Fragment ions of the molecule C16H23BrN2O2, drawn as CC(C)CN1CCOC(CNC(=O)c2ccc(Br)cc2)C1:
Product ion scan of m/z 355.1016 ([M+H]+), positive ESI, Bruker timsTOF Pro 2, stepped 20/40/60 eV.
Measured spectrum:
peaks:
  - [355.102, 100.0]
  - [182.945, 85.5]
  - [156.139, 46.1]
  - [154.950, 45.7]
  - [100.076, 15.8]
  - [142.123, 7.1]
  - [82.065, 3.4]
  - [100.112, 3.4]
  - [72.081, 3.2]
  - [154.123, 2.8]
Ion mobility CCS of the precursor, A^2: 184.2
